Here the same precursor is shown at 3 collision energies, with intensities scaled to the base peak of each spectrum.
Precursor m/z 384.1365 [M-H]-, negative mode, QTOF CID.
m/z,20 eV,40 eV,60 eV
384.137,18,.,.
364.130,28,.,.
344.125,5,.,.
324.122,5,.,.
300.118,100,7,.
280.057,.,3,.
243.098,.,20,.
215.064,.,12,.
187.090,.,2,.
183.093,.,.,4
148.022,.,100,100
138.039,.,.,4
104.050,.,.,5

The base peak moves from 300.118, C16H18N3OS-, at the lowest energy to 148.022, C8H6NS-, at the highest.
- MS2 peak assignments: 364.130 C18H20F2N3OS-, 300.118 C16H18N3OS-, 215.064 C12H11N2S-, 148.022 C8H6NS-
- Give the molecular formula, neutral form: C18H22F3N3OS
- Which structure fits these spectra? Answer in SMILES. C1CCC(CNC(=O)CC(F)(F)F)CN1Cc1nc2cc(C)ccc2s1
